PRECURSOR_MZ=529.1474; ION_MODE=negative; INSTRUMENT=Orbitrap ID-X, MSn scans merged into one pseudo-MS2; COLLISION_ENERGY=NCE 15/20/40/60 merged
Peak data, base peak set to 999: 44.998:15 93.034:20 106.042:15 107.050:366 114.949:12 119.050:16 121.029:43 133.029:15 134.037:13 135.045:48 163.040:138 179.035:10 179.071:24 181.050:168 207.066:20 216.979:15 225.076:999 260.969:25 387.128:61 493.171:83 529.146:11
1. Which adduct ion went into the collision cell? [M+Cl]-
2. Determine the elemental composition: C24H30O11
3. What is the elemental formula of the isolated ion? C24H30ClO11-
4. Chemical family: Carbohydrates and carbohydrate conjugates
5. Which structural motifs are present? ester, phenol, alcohol, glycoside, benzene ring
6. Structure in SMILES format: CC(O)C(O)(Cc1ccc(O)cc1)C(=O)OCc1ccc(OC2OC(CO)C(O)C(O)C2O)cc1
7. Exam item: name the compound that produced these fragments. challenge-204
